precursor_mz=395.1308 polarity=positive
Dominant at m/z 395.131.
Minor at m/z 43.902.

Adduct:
[M+H]+
Molecular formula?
C21H16F2N4O2
MS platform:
Orbitrap ID-X
Which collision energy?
NCE 20%
